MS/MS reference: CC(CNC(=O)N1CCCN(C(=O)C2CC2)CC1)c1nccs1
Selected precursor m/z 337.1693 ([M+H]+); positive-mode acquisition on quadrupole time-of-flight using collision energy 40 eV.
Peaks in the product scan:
(69.0336,51)|(98.0061,61)|(98.0598,24)|(101.1077,345)|(113.0298,30)|(126.0375,635)|(126.0918,240)|(127.0894,80)|(128.0337,29)|(169.0437,999)|(169.1344,198)|(171.0410,57)
CCS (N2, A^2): 171.0
